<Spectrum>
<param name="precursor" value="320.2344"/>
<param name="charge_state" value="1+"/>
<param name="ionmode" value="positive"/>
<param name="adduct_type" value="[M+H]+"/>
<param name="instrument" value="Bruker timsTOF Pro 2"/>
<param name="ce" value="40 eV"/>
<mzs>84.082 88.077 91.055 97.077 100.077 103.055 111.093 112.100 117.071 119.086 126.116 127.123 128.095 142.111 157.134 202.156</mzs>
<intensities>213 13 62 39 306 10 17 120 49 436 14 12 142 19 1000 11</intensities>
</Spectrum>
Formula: C18H29N3O2
Smiles: Cc1ccccc1C(C)NC(=O)C(C)N1CCN(CCO)CC1
